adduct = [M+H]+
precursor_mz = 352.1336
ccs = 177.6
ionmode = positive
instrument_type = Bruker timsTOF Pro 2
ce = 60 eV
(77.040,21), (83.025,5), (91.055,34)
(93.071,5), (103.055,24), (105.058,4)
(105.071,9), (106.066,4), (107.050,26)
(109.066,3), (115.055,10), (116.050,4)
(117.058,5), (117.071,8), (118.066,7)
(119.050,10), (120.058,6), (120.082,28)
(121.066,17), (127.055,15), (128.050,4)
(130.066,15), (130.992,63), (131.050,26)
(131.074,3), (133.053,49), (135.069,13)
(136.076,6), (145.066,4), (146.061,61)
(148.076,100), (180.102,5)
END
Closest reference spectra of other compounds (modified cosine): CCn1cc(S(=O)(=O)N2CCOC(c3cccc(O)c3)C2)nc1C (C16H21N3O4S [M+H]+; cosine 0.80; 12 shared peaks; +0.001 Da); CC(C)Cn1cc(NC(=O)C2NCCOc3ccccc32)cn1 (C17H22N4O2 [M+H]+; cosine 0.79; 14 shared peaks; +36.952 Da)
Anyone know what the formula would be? C16H21N3O4S
Can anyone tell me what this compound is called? 3-(4-{[1-(propan-2-yl)-1H-pyrazol-4-yl]sulfonyl}morpholin-2-yl)phenol
Identify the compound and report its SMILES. CC(C)n1cc(S(=O)(=O)N2CCOC(c3cccc(O)c3)C2)cn1
